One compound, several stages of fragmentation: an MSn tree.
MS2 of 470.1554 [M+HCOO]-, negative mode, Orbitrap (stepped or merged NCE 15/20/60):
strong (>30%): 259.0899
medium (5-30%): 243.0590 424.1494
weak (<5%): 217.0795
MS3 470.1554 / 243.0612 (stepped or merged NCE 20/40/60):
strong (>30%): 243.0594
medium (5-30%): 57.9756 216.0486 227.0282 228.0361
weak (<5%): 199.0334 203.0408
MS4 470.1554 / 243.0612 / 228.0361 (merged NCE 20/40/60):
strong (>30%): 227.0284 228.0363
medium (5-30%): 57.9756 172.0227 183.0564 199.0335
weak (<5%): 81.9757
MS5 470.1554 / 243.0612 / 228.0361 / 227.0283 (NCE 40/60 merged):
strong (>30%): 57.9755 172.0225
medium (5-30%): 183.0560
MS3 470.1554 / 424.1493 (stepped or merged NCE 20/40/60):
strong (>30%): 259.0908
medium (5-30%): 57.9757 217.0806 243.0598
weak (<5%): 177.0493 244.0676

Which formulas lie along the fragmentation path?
C24H25FN3O4S-, minus CH2O2 gives C23H23FN3O2S-
Q: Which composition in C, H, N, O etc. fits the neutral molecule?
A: C23H24FN3O2S
Q: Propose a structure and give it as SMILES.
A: CCc1c(C#N)c(SCCC(=O)Nc2ccc(F)cc2)nc2c1C(=O)CC(C)(C)C2
